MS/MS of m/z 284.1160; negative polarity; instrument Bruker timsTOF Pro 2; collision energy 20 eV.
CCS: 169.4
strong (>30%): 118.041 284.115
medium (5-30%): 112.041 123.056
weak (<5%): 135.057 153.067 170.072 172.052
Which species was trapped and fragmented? [M-H]-
What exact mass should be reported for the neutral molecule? 285.1226
Annotated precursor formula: C14H14N5O2-
Note: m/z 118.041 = C6H4N3-
Mass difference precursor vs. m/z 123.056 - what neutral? C8H7N3O
Best-fit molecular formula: C14H15N5O2
Structure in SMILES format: Cc1noc(C2OCCC2CNc2cccnc2C#N)n1
Library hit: 3-({[(2S,3S)-2-(3-methyl-1,2,4-oxadiazol-5-yl)oxolan-3-yl]methyl}amino)pyridine-2-carbonitrile
